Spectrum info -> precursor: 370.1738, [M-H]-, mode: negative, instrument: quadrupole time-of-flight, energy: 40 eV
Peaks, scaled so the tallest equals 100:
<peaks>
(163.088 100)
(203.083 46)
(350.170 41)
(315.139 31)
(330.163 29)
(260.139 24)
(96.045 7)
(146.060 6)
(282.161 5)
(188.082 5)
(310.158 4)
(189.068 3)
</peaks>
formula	C18H24F3N3O2
smiles	CN(C)C(=O)c1cccc(NC(=O)CN2CCC(C(F)(F)F)C2(C)C)c1
